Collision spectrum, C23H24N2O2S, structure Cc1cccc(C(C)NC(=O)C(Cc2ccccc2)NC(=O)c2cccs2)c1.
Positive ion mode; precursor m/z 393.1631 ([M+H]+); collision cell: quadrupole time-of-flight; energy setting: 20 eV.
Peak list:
110.9903	8	C5H3OS+
119.0859	100	C9H11+
136.1125	12	C9H14N+
230.0639	96	C13H12NOS+
232.0621	6
258.0589	62	C14H12NO2S+
260.0576	5
275.0847	6	C14H15N2O2S+
CCS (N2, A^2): 197.9
